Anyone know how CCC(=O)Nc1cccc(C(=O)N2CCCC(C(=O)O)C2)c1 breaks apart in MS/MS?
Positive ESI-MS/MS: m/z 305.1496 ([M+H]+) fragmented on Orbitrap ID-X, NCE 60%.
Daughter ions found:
176.0703 100 C10H10NO2+
148.0753 95 C9H10NO+
57.0332 79 C3H5O+
166.0860 55
110.0596 42 C6H8NO+
120.0804 40 C8H10N+
92.0491 36 C6H6N+
65.0383 28 C5H5+
133.0518 18 C8H7NO+
120.0440 16 C7H6NO+
103.0538 14
93.0331 11 C6H5O+
93.0695 8
94.0648 7 C6H8N+
111.0436 6 C6H7O2+
130.0647 5 C9H8N+
84.0804 5 C5H10N+
79.0538 5 C6H7+
121.0281 4 C7H5O2+
131.0726 4 C9H9N+
